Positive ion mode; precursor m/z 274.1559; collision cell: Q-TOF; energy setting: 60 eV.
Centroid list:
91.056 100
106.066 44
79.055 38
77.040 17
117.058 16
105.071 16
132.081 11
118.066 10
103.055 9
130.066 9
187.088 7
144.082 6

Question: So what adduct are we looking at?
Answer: [M+H]+
Question: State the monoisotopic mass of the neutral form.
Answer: 273.1477
Question: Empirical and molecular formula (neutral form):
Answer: C15H19N3O2
Question: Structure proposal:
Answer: NC(C(=O)N1CCN(C2CC2)C(=O)C1)c1ccccc1
